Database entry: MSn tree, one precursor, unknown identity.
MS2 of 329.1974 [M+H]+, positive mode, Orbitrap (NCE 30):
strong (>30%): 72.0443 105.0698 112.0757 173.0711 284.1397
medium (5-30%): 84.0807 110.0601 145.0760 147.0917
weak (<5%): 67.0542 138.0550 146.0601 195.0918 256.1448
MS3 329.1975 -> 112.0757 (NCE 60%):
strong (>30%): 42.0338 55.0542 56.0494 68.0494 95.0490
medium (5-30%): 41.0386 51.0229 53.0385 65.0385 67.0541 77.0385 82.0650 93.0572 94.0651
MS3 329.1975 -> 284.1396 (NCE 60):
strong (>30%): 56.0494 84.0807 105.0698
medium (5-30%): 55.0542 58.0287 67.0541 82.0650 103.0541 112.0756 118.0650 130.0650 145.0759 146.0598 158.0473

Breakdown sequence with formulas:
C18H25N4O2+ -(C12H15N3O)-> C6H10NO+
C18H25N4O2+ -(C2H7N)-> C16H18N3O2+
{"formula": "C18H24N4O2", "smiles": "Cc1ccccc1Cc1noc(C2CCN(C(=O)N(C)C)CC2)n1"}
